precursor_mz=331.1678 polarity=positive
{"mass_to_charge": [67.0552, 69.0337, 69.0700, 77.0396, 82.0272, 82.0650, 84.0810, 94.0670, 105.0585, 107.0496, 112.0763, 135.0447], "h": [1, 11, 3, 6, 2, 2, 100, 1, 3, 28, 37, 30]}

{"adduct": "[M+H]+", "candidate_formulas": "C13H20F2N6O2 (-3.2 ppm), C18H22N2O4 (+7.8 ppm), C13H23FN6OS (-9.9 ppm); 45 CHNOPSFCl formulas within 10 ppm", "formula": "C18H22N2O4", "fragments": "135.0447 C8H7O2+; 112.0763 C6H10NO+; 107.0496 C7H7O+; 84.0810 C5H10N+; 77.0396 C6H5+; 69.0337 C4H5O+", "smiles": "O=C(O)c1ccc(CNC(=O)C2CCCN(C(=O)C3CC3)C2)cc1", "instrument": "Bruker timsTOF Pro 2", "collision_energy": "60 eV", "ccs": "179.9"}
